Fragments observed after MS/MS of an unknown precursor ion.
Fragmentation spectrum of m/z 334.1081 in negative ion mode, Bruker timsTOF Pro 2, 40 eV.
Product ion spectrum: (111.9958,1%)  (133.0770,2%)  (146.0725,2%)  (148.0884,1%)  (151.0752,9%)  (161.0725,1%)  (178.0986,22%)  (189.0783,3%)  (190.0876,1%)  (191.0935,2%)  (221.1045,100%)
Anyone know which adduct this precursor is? [M-H]-. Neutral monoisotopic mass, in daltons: 335.1149. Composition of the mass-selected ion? C15H17ClN5O2-. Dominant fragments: 221.1045 C10H13N4O2-, 178.0986 C9H12N3O-. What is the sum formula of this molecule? C15H18ClN5O2. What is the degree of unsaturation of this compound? 9. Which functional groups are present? amide, methoxy, pyridine, piperidine, aryl chloride. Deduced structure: COCc1n[nH]c(C2CCCCN2C(=O)c2ccncc2Cl)n1.
